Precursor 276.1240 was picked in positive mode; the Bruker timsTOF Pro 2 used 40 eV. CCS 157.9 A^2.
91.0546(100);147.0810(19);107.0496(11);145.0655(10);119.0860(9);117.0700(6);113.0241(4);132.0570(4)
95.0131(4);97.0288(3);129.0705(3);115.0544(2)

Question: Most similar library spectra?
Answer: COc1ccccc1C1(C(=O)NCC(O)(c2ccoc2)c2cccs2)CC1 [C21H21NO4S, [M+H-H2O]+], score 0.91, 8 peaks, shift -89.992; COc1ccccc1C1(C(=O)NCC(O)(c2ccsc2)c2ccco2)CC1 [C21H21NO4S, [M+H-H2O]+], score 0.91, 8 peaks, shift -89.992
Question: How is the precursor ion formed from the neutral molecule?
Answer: [M+H]+
Question: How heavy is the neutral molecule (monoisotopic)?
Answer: 275.1158
Question: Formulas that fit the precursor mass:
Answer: C8H17N7O2S (+1.0 ppm), C15H17NO4 (+3.5 ppm), C13H19F2NOS (+4.3 ppm); 20 CHNOPSFCl formulas within 10 ppm
Question: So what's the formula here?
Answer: C15H17NO4
Question: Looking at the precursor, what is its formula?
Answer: C15H18NO4+
Question: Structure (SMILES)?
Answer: CC(NC(=O)C1(C(=O)O)CC1)C1COc2ccccc21
